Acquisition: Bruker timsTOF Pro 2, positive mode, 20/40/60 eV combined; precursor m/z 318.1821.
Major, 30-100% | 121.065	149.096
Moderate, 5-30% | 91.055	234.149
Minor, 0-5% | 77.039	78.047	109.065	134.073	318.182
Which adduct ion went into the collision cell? [M+H]+
Which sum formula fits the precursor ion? C17H24N3O3+
Fragment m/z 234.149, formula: C14H20NO2+
Which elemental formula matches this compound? C17H23N3O3
Structure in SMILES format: N1(CC(C)c2ccc(OC)cc2)CCOCC1c1nc(C)no1
Which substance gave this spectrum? 4-[2-(4-methoxyphenyl)propyl]-3-(3-methyl-1,2,4-oxadiazol-5-yl)morpholine
